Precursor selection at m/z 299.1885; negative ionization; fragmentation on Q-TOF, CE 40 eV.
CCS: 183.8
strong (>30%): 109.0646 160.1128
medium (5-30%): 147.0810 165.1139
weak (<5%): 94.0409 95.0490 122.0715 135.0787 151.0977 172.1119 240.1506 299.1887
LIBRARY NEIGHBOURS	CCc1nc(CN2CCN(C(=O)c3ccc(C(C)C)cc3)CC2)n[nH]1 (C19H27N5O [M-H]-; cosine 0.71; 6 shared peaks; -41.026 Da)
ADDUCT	[M-H]-
NEUTRAL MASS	300.1950
FORMULA	C17H24N4O
SMILES	CCc1ccc(C2CN(Cc3n[nH]c(CC)n3)CCO2)cc1
NAME	4-[(5-ethyl-1H-1,2,4-triazol-3-yl)methyl]-2-(4-ethylphenyl)morpholine
